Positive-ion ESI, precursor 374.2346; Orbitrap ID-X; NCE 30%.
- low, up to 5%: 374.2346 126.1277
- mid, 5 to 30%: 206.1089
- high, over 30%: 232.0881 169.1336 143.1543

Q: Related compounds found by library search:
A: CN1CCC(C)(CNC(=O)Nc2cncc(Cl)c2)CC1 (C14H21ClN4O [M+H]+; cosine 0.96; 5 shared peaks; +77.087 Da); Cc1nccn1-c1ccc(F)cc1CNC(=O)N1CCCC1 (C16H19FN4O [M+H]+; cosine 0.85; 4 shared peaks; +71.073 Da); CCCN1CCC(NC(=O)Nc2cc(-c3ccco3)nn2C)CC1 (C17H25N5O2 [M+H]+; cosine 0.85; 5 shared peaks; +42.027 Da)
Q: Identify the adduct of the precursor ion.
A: [M+H]+
Q: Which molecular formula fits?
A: C20H28FN5O
Q: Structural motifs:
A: tertiary amine, urea, benzene ring, pyrrolidine, imidazole, aryl fluoride
Q: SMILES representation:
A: CCCN1CCC(CNC(=O)NCc2ccc(-n3ccnc3C)c(F)c2)C1
